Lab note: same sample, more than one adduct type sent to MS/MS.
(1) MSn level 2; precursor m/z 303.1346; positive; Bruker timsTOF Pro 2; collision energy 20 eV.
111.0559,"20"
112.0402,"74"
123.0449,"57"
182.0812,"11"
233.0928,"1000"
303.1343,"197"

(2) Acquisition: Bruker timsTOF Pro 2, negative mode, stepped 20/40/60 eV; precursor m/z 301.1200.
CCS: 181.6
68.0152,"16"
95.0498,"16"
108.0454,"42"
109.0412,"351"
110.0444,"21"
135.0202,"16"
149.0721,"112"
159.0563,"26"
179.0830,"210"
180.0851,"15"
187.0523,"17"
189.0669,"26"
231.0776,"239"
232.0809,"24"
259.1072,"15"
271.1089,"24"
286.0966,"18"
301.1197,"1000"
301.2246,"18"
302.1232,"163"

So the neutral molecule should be 302.1273 from 303.1346 as [M+H]+; 302.1273 from 301.1200 as [M-H]-.
FORMULA: C16H18N2O4
FRAGMENTS: from the [M-H]- precursor, 231.0776 C12H11N2O3-; 179.0830 C9H11N2O2-; 149.0721 C8H9N2O-; 109.0412 C5H5N2O-; 108.0454 C6H6NO-
SMILES: Cc1cc(C(=O)Nc2ccnc(OC3CCOC3)c2)c(C)o1
NAME: 2,5-dimethyl-N-[2-(oxolan-3-yloxy)pyridin-4-yl]furan-3-carboxamide
